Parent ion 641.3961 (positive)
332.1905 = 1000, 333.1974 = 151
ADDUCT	[2M+Na]+
FORMULA	C14H26F3N3O
INSTRUMENT	Bruker timsTOF Pro 2
COLLISION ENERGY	20 eV
CCS	245.2
